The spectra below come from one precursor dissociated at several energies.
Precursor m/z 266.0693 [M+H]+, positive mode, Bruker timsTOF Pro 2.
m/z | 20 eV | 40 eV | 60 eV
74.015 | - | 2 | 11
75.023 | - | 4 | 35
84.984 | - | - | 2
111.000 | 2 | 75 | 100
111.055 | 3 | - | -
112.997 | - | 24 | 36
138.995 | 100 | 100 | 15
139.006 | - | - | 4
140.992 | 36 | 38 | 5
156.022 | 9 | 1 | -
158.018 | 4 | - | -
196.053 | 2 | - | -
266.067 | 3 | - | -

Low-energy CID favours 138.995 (C7H4ClO+), whereas high-energy CID favours 111.000 (C6H4Cl+).
formula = C12H12ClN3O2
smiles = CC(C)(NC(=O)c1ccc(Cl)cc1)c1ncon1
